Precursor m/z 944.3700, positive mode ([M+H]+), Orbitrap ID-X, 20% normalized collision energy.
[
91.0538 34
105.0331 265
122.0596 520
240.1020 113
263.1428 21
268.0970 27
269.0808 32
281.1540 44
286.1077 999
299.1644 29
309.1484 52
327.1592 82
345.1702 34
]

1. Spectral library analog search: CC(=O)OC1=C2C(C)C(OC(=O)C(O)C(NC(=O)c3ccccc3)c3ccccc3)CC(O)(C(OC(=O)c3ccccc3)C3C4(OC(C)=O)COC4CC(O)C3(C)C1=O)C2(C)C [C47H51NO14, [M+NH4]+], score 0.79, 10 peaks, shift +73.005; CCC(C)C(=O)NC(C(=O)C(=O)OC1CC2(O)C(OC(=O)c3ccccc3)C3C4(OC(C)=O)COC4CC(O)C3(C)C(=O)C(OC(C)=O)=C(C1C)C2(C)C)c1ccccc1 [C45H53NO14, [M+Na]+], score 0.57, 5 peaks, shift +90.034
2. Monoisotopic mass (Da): 943.3626
3. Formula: C50H57NO17
4. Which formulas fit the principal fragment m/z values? 286.1077 C16H16NO4+, 269.0808 C16H13O4+, 240.1020 C15H14NO2+, 122.0596 C7H8NO+, 105.0331 C7H5O+, 91.0538 C7H7+
5. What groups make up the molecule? ester; amide; ketone; alcohol; glycoside; benzene ring
6. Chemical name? 10-Deacetyl-7-xylosyl Paclitaxel
7. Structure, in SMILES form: CC(=O)OC12COC1CC(OC1OCC(O)C(O)C1O)C1(C)C(=O)C(O)C3=C(C)C(OC(=O)C(O)C(NC(=O)c4ccccc4)c4ccccc4)CC(O)(C(OC(=O)c4ccccc4)C21)C3(C)C
